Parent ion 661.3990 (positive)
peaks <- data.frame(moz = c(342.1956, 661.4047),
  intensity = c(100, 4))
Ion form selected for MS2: [2M+Na]+
Provide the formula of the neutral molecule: C18H26FN3O
Which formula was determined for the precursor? C36H52F2N6NaO2+
Fragment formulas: 342.1956 C18H26FN3NaO+
RDBE: 7
Which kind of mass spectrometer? Bruker timsTOF Pro 2
Which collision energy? 20 eV
CCS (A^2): 252.6
